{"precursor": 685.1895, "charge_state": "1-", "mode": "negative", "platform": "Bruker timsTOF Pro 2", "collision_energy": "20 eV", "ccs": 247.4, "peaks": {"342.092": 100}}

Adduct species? [2M-H]-
Predicted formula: C16H19ClFNO4
Which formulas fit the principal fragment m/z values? 342.092 C16H18ClFNO4-
Name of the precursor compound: 3-[1-(2-chloro-4-fluoro-5-methylphenyl)-N-(oxan-4-yl)formamido]propanoic acid
Q: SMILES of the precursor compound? Fc1cc(Cl)c(C(=O)N(CCC(=O)O)C2CCOCC2)cc1C
